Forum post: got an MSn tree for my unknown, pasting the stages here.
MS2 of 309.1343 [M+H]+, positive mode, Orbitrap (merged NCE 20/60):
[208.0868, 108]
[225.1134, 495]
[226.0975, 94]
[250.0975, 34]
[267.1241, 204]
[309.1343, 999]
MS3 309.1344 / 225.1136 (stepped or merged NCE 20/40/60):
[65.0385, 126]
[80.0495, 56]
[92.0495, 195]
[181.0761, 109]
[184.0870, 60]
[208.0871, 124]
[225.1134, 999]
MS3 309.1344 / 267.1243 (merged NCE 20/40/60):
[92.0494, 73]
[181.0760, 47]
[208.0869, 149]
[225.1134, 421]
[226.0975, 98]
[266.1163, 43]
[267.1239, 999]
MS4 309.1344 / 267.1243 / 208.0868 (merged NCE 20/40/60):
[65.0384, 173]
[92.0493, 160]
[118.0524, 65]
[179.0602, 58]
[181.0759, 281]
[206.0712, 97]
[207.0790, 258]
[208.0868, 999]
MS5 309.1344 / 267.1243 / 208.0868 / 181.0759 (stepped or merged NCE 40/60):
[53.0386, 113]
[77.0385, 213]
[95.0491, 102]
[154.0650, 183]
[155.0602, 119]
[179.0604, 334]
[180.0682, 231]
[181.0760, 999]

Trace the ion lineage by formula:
C17H17N4O2+, minus C4H4O2 gives C13H13N4+
C17H17N4O2+, minus C2H2O gives C15H15N4O+, minus C2H5NO gives C13H10N3+, minus CHN gives C12H9N2+
Formula	C17H16N4O2
Smiles	CC(=O)Nc1cc(NC(C)=O)cc(-c2nc3ccccc3[nH]2)c1
